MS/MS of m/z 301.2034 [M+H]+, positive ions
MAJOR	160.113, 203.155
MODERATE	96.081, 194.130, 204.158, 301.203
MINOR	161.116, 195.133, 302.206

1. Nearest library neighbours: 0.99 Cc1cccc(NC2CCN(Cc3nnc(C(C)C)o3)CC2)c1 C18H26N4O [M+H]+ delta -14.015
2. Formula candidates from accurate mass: C14H25FN4O2 (-0.1 ppm), C17H24N4O (+3.7 ppm), C11H26F2N4O3 (-3.9 ppm); 11 CHNOPSFCl formulas within 10 ppm
3. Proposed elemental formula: C17H24N4O
4. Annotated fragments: 203.155 C13H19N2+, 194.130 C10H16N3O+, 160.113 C11H14N+, 96.081 C6H10N+
5. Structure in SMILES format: CCc1nnc(CN2CCC(Nc3cccc(C)c3)CC2)o1
6. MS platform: Bruker timsTOF Pro 2
7. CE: 20 eV
8. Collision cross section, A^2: 174.3
